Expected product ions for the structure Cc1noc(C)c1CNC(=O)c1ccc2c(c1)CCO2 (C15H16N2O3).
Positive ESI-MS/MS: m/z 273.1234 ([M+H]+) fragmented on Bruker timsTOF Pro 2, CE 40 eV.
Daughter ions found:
m/z 68.0502(9.6) C4H6N+, 82.0657(4.6) C5H8N+, 91.0549(12.1) C7H7+, 98.0608(2.5) C5H8NO+, 110.0606(8.1) C6H8NO+, 119.0496(10.0) C8H7O+, 121.0654(9.1) C8H9O+, 146.0603(6.9) C9H8NO+, 147.0445(100.0) C9H7O2+, 164.0708(2.1) C9H10NO2+
